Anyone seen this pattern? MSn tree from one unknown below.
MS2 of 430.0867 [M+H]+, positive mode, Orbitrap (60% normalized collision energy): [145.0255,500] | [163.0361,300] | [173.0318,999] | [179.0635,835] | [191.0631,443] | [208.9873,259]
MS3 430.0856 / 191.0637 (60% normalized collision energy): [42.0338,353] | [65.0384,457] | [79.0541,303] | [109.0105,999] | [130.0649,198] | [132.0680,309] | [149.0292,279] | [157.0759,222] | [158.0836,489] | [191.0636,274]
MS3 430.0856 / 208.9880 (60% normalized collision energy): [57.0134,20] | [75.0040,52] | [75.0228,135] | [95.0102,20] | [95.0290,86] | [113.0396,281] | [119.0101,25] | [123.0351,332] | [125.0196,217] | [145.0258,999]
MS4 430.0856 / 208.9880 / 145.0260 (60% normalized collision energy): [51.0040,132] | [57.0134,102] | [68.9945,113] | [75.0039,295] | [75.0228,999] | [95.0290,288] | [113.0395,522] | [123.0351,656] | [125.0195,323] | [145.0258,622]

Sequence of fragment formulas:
C18H19F3N3O2S2+, minus C8H8F3NO2S gives C10H11N2S+
C18H19F3N3O2S2+, minus C11H15N3S gives C7H4F3O2S+, minus O2S gives C7H4F3+
Which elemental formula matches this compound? C18H18F3N3O2S2. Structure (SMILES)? Cc1nn(CCNS(=O)(=O)c2cccc(C(F)(F)F)c2)c(C)c1-c1ccsc1.
